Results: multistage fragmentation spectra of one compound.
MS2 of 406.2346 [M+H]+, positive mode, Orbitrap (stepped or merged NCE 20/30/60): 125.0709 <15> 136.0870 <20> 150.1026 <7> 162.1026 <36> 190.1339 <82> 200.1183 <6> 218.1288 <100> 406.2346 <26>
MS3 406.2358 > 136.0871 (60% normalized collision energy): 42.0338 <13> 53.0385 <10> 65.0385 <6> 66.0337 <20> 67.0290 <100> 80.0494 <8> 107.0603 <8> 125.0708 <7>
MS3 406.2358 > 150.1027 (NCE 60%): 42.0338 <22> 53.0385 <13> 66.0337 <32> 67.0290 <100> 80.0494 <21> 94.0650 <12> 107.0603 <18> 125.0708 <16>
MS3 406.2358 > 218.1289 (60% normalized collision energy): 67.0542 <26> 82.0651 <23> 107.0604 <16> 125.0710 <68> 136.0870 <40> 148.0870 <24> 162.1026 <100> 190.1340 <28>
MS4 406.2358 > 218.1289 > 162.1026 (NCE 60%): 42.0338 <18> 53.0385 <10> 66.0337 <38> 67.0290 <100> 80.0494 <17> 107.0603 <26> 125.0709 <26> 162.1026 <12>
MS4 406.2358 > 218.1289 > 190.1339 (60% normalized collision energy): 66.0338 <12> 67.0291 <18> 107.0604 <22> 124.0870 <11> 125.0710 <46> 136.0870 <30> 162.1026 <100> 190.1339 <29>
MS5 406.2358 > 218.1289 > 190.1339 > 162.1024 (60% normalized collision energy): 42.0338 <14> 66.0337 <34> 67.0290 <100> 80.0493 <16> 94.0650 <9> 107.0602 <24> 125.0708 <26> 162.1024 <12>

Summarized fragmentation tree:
C22H28N7O+ -(C15H18N4O)-> C7H10N3+
C22H28N7O+ -(C14H16N4O)-> C8H12N3+
C22H28N7O+ -(C10H12N4)-> C12H16N3O+ -(C3H4O)-> C9H12N3+
C22H28N7O+ -(C10H12N4)-> C12H16N3O+ -(CO)-> C11H16N3+ -(C2H4)-> C9H12N3+
Question: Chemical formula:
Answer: C22H27N7O
Question: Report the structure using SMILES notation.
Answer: Cc1cc(C)nc(N2CCCC(C(=O)Nc3n[nH]c(CCc4ccccc4)n3)C2)n1
